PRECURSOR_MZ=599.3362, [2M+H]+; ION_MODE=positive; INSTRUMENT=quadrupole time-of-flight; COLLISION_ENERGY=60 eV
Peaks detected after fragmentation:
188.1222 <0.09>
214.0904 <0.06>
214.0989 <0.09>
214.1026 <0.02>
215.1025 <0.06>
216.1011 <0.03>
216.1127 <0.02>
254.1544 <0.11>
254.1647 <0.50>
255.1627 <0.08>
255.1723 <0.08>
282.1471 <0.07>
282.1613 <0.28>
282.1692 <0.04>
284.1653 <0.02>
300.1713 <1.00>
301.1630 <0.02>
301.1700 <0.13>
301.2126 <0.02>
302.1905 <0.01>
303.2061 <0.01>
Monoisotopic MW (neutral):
299.1634
What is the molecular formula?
C17H21N3O2
Main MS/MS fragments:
300.1713 C17H22N3O2+, 282.1613 C17H20N3O+, 254.1647 C16H20N3+, 214.0989 C12H12N3O+
Assigned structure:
Cn1c(C2CC2)nc2cc(NC(=O)C3(O)CCCC3)ccc21
Substance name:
N-(2-cyclopropyl-1-methyl-1H-1,3-benzodiazol-5-yl)-1-hydroxycyclopentane-1-carboxamide
